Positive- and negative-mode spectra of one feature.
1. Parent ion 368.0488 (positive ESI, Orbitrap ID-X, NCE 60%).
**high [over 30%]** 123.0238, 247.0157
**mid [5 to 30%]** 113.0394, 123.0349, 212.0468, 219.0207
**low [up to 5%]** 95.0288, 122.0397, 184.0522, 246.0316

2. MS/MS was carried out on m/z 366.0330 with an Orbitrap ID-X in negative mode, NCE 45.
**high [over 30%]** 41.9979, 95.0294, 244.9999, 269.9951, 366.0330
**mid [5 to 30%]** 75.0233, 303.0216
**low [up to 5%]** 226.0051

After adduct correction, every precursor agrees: 367.0415 from 368.0488 as [M+H]+; 367.0403 from 366.0330 as [M-H]-.
Which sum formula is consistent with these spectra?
C20H11ClFNO3
MS2 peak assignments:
from the [M-H]- precursor, 269.9951 C14H5ClNO3-, 226.0051 C13H5ClNO-, 95.0294 C6H4F-, 75.0233 C6H3-, 41.9979 CNO-
Can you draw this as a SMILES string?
O=C(Nc1ccc2c(=O)c3cccc(Cl)c3oc2c1)c1cccc(F)c1
